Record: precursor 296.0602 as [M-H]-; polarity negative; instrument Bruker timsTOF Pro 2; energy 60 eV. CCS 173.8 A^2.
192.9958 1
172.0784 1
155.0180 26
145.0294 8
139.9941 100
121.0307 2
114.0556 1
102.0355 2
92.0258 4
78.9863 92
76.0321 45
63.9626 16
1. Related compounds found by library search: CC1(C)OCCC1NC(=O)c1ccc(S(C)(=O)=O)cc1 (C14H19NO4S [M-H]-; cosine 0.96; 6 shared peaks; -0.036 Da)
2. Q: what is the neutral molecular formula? C13H15NO5S
3. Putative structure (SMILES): CS(=O)(=O)c1ccc(C(=O)NCC2(C(=O)O)CC2)cc1
